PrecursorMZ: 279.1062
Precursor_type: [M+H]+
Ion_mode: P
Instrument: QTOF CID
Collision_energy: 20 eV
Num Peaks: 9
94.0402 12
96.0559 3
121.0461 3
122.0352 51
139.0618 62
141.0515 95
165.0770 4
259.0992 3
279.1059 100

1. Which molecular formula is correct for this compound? C13H12F2N4O
2. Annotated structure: CC(NC(=O)c1nccnc1N)c1ccc(F)cc1F
